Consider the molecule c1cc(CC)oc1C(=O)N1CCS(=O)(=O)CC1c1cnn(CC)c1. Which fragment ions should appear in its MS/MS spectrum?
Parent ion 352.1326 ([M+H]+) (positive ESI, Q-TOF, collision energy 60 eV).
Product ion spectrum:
strong (>30%): 123.045 [C7H7O2+]
medium (5-30%): 108.021
weak (<5%): 93.046 [C5H5N2+] 94.054 [C5H6N2+]
Ion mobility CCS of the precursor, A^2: 186.8
